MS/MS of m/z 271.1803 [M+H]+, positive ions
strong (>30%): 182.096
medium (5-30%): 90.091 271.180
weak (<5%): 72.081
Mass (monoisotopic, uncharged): 270.1732. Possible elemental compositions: C17H22N2O (-0.7 ppm), C7H20F2N8O (+0.8 ppm), C9H24ClFN6 (-1.8 ppm), C14H23FN2O2 (-4.9 ppm); 5 CHNOPSFCl formulas within 5 ppm. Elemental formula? C17H22N2O. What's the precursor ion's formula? C17H23N2O+. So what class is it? Benzenoids > Benzene and substituted derivatives > Benzylethers. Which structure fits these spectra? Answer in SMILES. c1ccc(C(C)(OCCN(C)C)c2ccccn2)cc1. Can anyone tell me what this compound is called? UNII-WC177DTO9Q. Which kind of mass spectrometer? Orbitrap ID-X. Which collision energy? 15% (normalized).
